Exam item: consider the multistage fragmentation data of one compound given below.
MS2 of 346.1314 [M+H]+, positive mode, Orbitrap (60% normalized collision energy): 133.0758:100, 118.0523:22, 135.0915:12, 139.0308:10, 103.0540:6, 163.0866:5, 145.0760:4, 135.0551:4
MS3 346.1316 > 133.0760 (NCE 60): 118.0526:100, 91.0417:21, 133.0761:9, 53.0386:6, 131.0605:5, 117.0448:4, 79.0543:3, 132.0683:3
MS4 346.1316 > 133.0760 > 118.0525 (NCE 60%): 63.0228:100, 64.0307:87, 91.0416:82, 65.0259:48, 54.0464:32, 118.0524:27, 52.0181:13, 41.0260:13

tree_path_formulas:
C18H21ClN3O2+ -(C10H12ClNO2)-> C8H9N2+ -(CH3)-> C7H6N2+
{"formula": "C18H20ClN3O2", "smiles": "O=C(CCc1cccc(Cl)c1)NC1(c2ncccn2)CCOCC1"}
